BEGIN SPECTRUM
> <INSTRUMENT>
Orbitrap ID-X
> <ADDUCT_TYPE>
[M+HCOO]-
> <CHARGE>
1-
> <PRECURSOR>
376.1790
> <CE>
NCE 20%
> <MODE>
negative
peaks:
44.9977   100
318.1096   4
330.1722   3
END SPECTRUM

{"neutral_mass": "331.1808", "formula": "C17H22FN5O", "groups": "aniline nitrogen; urea; benzene ring; pyrimidine; aryl fluoride", "smiles": "Cc1nccc(CNC(=O)NC(C)c2cc(F)ccc2N(C)C)n1"}
